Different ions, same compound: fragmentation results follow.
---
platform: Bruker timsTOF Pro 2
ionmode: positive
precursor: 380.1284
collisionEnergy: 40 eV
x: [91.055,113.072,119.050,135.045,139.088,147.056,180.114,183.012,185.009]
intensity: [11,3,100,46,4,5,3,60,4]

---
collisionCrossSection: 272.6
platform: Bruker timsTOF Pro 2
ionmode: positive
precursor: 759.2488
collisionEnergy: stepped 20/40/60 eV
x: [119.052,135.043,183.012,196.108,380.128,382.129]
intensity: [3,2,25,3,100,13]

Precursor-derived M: 379.1211 from 380.1284 as [M+H]+; 379.1208 from 759.2488 as [2M+H]+.
formula: C17H21N3O5S
fragments: from the [2M+H]+ precursor, 380.128 C17H22N3O5S+
name: 4-(2,3-dihydro-1-benzofuran-5-sulfonyl)-2-[5-(propan-2-yl)-1,3,4-oxadiazol-2-yl]morpholine
smiles: CC(C)c1nnc(C2CN(S(=O)(=O)c3ccc4c(c3)CCO4)CCO2)o1
